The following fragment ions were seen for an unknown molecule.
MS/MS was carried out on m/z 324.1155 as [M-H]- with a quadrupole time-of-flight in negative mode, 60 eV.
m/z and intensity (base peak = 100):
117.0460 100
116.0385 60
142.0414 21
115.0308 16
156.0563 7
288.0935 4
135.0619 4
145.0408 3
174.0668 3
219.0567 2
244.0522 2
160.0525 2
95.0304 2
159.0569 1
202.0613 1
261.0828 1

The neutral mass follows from [M-H]- as 324.1155 + 1.0073 = 325.1228 Da.
A 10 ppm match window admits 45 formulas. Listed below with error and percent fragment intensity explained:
C18H16FN3O2 +0.4 ppm, 98%
C11H16FN9S -1.7 ppm, 100%
C13H17ClFN7 +3.0 ppm, 98%
C16H21FNO3P -4.7 ppm, 100%
C11H13F2N9O +5.1 ppm, 98%
Fragment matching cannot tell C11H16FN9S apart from C18H16FN3O2; the correct formula is C18H16FN3O2 (+0.4 ppm, RDBE 12).
Product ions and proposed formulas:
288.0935 C18H11FN3-, loss of two waters (H4O2)
174.0668 C9H8N3O-, loss of C9H7FO
156.0563 C9H6N3-, loss of C9H9FO2
145.0408 C8H5N2O-, loss of C10H10FNO
142.0414 C8H4N3-, loss of C10H11FO2
135.0619 C9H8F-, loss of C9H7N3O2
117.0460 C7H5N2-, loss of C11H10FNO2
116.0385 C7H4N2-, loss of C11H11FNO2
Taken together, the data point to 1-(1H-1,3-benzodiazole-4-carbonyl)-5-(3-fluorophenyl)pyrrolidin-3-ol (C18H16FN3O2; O=C(c1cccc2[nH]cnc12)N1CC(O)CC1c1cccc(F)c1).
